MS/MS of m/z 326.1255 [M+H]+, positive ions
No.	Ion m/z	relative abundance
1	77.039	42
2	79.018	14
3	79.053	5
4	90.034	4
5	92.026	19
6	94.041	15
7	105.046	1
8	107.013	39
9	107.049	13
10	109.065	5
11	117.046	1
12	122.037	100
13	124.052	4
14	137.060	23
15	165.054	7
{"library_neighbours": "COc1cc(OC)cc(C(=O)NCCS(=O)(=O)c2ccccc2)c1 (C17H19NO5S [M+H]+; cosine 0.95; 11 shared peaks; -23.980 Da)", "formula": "C16H15N5O3", "precursor_ion": "C16H16N5O3+", "smiles": "COc1cc(OC)cc(C(=O)Nc2cccc(-c3nnn[nH]3)c2)c1", "name": "3,5-dimethoxy-N-[3-(1H-1,2,3,4-tetrazol-5-yl)phenyl]benzamide", "instrument": "Bruker timsTOF Pro 2", "collision_energy": "60 eV", "ccs": "183.9"}
